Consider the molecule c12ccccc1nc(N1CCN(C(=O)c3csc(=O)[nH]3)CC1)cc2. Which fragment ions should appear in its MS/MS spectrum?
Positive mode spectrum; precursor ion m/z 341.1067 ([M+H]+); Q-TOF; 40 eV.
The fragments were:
171.092, 100 [C11H11N2+] | 214.134, 58 [C13H16N3+] | 145.076, 13 [C9H9N2+] | 127.981, 7 [C4H2NO2S+] | 197.108, 6 [C13H13N2+] | 171.023, 6 | 128.050, 4 [C9H6N+] | 212.119, 3 [C13H14N3+] | 143.028, 3 [C5H7N2OS+] | 126.997, 2 [C4H3N2OS+] | 70.066, 2 [C4H8N+] | 341.108, 2 [C17H17N4O2S+] | 169.077, 2 [C11H9N2+]
CCS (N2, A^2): 179.2
